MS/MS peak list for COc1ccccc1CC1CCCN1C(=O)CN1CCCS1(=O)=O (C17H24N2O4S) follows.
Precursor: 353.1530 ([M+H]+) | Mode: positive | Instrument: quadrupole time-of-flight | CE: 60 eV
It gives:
Major: 91.0542 [C7H7+] / 134.0275 [C4H8NO2S+]. Moderate: 70.0649 [C4H8N+] / 93.0699 [C7H9+] / 121.0653 [C8H9O+]. Minor: 65.0383 [C5H5+] / 77.0389 [C6H5+] / 136.0231 / 145.0651 [C10H9O+].
